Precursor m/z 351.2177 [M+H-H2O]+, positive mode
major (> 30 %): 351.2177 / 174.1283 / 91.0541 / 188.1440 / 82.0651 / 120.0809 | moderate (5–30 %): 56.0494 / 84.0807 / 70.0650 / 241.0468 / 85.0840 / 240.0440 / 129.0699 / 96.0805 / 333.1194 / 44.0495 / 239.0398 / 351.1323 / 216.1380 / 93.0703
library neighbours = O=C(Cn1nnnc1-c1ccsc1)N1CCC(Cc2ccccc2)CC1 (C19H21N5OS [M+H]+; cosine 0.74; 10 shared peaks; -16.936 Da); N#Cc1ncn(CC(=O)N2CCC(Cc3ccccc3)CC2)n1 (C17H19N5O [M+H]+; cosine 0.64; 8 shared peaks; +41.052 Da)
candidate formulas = C21H28N4O2 (-0.6 ppm), C12H30FN8O2P (-0.9 ppm), C18H34F2O3S (+3.6 ppm); 19 CHNOPSFCl formulas within 5 ppm
formula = C21H28N4O2
diagnostic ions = 91.0541 = benzyl/tropylium, 84.0807 = tetrahydropyridinium (piperidine type)
smiles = O=C(Cn1cc(CC2(O)CCC2)nn1)N1CCC(Cc2ccccc2)CC1
instrument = Orbitrap ID-X
collision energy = NCE 20/45/60 merged
